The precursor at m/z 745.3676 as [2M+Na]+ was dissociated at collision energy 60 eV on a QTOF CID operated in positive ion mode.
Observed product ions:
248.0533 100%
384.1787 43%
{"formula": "C20H27NO5", "smiles": "COc1cc(C(=O)OC2CC3CC(C2C)C3(C)C)ccc1OCC(N)=O"}
